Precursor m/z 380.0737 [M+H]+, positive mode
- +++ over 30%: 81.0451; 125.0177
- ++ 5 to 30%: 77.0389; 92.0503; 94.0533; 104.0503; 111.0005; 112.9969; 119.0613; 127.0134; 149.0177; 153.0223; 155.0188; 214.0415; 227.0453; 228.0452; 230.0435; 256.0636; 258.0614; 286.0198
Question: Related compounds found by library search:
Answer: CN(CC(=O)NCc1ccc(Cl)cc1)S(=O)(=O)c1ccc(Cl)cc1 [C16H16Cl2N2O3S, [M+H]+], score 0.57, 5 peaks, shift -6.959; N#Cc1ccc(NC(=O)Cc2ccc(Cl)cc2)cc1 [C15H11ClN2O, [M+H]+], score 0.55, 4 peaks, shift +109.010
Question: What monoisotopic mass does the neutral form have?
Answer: 379.0658
Question: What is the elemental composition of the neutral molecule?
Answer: C19H14ClN5S
Question: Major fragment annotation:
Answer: 286.0198 C14H9ClN3S+, 256.0636 C14H11ClN3+, 81.0451 C4H5N2+
Question: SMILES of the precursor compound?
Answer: Clc1ccc(-c2nnc(SCc3ncccn3)n2-c2ccccc2)cc1
Question: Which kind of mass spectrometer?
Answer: Bruker timsTOF Pro 2
Question: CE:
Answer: 60 eV
Question: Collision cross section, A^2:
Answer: 187.6
